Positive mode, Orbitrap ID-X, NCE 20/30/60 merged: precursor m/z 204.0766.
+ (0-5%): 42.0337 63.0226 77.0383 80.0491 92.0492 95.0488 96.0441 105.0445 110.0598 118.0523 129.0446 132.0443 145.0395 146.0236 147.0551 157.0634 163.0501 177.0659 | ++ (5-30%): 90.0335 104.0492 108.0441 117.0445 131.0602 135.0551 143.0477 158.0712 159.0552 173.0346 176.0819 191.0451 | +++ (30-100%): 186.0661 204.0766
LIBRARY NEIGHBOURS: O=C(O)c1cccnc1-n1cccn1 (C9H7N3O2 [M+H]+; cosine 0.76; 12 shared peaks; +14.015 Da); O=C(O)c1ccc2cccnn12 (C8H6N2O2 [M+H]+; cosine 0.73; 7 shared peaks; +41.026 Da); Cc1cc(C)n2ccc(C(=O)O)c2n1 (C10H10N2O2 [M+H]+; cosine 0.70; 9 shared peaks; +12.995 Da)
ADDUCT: [M+H]+
NEUTRAL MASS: 203.0695
CANDIDATE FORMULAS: C10H9N3O2 (-0.8 ppm), C7H13ClF3N (+2.3 ppm), C5H10ClN7 (+3.5 ppm)
FORMULA: C10H9N3O2
PRECURSOR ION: C10H10N3O2+
SMILES: Cn1cc(-c2ncccc2C(=O)O)cn1
